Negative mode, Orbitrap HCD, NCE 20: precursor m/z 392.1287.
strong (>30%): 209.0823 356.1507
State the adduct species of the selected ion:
[M+Cl]-
Which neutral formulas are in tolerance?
C21H19N5O (+0.9 ppm), C10H21F6N5O2 (-1.8 ppm), C12H28ClN5O3S (-2.4 ppm), C20H23NO5 (+4.7 ppm); 30 CHNOPSFCl formulas within 5 ppm
Molecular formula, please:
C21H19N5O
Proposed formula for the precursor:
C21H19ClN5O-
Structural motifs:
urea; benzene ring; pyridine; imidazole
Connectivity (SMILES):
Cc1ccc(NC(=O)Nc2c(-c3ccncc3)nc3ccccn23)cc1C
Name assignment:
1-(3,4-DIMETHYLPHENYL)-3-[2-(PYRIDIN-4-YL)IMIDAZO[1,2-A]PYRIDIN-3-YL]UREA
